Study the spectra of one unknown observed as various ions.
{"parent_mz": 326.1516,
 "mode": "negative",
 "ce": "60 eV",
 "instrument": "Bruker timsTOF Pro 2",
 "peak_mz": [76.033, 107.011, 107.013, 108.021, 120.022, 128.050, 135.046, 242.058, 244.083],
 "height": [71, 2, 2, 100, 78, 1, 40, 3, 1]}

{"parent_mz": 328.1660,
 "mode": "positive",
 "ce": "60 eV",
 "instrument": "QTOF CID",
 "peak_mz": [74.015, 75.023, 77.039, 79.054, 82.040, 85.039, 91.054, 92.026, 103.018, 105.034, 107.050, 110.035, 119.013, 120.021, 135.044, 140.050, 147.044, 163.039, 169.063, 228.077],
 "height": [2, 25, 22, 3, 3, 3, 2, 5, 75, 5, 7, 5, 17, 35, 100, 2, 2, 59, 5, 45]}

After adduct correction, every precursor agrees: 327.1589 from 326.1516 as [M-H]-, 327.1587 from 328.1660 as [M+H]+.
{"formula": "C18H21N3O3", "fragments": "from the [M-H]- precursor, 135.046 C8H7O2-, 120.022 C5H2N3O-, 108.021 C4H2N3O-, 76.033 C6H4-", "smiles": "c1(C(=O)OC)ccc(C(=O)Nc2ccnn2C2CCCCC2)cc1", "name": "methyl 4-[(1-cyclohexyl-1H-pyrazol-5-yl)carbamoyl]benzoate"}
